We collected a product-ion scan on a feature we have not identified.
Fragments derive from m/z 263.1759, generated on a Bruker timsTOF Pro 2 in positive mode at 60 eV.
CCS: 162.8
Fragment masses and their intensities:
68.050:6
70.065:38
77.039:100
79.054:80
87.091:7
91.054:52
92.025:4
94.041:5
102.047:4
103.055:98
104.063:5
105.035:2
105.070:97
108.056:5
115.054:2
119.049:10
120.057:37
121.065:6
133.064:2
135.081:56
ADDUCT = [M+H]+
FORMULA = C15H22N2O2
SMILES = COc1ccc(C(C)CC(=O)N2CCC(N)C2)cc1
